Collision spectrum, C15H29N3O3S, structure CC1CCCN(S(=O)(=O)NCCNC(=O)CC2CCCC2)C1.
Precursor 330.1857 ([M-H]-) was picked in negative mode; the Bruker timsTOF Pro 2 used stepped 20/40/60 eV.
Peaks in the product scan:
strong (>30%): 330.1860 [C15H28N3O3S-] 177.0709
medium (5-30%): 231.0812 [C9H15N2O3S-] 220.1128 [C8H18N3O2S-] 79.9581 [O3S-] 78.9736 [HNO2S-]
weak (<5%): 91.9816 [CH2NO2S-] 64.9710 [HO2S-] 80.9655 77.9658 [NO2S-]
Collision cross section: 184.1
